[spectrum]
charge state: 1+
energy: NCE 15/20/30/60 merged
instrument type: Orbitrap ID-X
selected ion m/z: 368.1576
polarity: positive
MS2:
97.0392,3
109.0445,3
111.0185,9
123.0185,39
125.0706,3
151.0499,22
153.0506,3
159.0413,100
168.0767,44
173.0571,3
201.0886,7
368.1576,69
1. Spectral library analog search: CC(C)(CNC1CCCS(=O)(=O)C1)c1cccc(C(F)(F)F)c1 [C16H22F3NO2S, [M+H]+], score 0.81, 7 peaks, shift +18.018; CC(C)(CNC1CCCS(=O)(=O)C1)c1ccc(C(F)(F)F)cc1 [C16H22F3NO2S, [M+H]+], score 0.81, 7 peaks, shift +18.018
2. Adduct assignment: [M+H]+
3. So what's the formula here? C18H20F3N3O2
4. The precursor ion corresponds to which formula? C18H21F3N3O2+
5. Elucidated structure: CC(C)C(NC(=O)c1cnn2c1OCCC2)c1cccc(C(F)(F)F)c1
